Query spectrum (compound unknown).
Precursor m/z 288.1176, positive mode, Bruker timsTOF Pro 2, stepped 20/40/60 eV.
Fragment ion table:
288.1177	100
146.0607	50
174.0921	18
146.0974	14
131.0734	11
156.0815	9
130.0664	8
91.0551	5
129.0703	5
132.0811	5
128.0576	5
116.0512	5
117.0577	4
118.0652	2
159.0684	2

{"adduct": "[M+H]+", "neutral_mass": "287.1092", "precursor_ion": "C15H18N3OS+", "formula": "C15H17N3OS", "name": "1-(4-ethyl-1,2,3-thiadiazole-5-carbonyl)-6-methyl-1,2,3,4-tetrahydroquinoline", "smiles": "n1nc(CC)c(C(=O)N2CCCc3cc(C)ccc32)s1"}
